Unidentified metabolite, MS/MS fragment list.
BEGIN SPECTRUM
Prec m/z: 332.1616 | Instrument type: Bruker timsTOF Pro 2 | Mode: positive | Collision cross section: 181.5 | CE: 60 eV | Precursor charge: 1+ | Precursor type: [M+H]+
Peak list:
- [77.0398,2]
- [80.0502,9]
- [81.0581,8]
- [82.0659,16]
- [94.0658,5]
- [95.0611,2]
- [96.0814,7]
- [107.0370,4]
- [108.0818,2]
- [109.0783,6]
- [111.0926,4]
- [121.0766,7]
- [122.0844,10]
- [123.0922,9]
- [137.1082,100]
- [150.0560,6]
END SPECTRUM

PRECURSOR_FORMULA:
C17H22N3O4+
Can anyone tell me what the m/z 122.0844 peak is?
C7H10N2+
Which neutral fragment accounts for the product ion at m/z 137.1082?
C9H9NO4
Molecular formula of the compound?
C17H21N3O4
functional_groups:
carboxylic acid, amide, methoxy, benzene ring, pyrazole
Known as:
2-methoxy-4-[2-(1,3,5-trimethyl-1H-pyrazol-4-yl)propanamido]benzoic acid
2D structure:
N(C(=O)C(C)c1c(C)nn(C)c1C)c1ccc(C(=O)O)c(OC)c1
